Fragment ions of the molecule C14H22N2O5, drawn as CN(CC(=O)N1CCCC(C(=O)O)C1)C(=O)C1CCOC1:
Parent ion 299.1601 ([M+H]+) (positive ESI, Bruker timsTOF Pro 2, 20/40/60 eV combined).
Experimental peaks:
Intense	170.0820 [C8H12NO3+]
Moderate	99.0460 130.0873 [C6H12NO2+] 142.0843 [C7H12NO2+]
Faint	171.0783 265.0237
Ion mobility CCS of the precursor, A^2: 164.2
